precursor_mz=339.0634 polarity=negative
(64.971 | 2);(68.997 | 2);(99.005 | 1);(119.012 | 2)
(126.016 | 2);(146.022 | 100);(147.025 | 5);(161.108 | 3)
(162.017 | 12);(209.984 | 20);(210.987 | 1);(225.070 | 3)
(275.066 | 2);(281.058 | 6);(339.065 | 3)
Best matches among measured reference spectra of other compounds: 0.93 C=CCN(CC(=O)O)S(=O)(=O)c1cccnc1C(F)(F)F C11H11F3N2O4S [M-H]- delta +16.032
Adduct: [M-H]-
What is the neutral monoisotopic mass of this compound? 340.0705
Formula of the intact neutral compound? C12H15F3N2O4S
Formula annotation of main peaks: 281.058 C10H12F3N2O2S-, 209.984 C6H3F3NO2S-, 146.022 C6H3F3N-
Can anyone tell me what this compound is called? 2-[N-(butan-2-yl)-4-(trifluoromethyl)pyridine-3-sulfonamido]acetic acid
Proposed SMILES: FC(F)(F)c1ccncc1S(=O)(=O)N(CC(=O)O)C(C)CC
Instrument: Bruker timsTOF Pro 2
CE: stepped 20/40/60 eV
Collision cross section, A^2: 165.3
